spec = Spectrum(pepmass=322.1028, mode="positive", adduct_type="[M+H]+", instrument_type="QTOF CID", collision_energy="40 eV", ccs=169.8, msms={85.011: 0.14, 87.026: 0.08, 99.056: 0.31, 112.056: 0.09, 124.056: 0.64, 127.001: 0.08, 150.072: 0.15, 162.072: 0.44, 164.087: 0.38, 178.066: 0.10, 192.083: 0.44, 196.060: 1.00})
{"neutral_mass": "321.0947", "precursor_ion": "C15H17FN3O2S+", "fragments": "196.060 C10H11FNS+; 192.083 C11H11FNO+; 124.056 C7H7FN+", "formula": "C15H16FN3O2S", "rdbe": "9", "groups": "lactam; thioether; benzene ring; aryl fluoride", "smiles": "Cc1nc(CSC2CCCN(c3cccc(F)c3)C2=O)no1", "name": "1-(3-fluorophenyl)-3-{[(5-methyl-1,2,4-oxadiazol-3-yl)methyl]sulfanyl}piperidin-2-one"}
